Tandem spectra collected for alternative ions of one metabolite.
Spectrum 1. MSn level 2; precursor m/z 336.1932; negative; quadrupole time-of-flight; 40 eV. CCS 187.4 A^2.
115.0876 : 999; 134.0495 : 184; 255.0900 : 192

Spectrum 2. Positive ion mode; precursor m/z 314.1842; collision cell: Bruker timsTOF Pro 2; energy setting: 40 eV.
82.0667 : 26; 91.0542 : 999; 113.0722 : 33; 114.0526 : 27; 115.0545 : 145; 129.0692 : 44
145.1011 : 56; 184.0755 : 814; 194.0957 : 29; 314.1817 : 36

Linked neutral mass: 291.1950 from 336.1932 as [M+HCOO]-, 291.1950 from 314.1842 as [M+Na]+
Q: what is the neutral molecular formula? C16H25N3O2. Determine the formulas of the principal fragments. from the [M+Na]+ precursor, 129.0692 C10H9+, 115.0545 C9H7+, 113.0722 C5H9N2O+, 91.0542 C7H7+. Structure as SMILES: CCCNC(=O)CNC(=O)NCC(C)c1cccc(C)c1. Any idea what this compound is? 2-({[2-(3-methylphenyl)propyl]carbamoyl}amino)-N-propylacetamide.
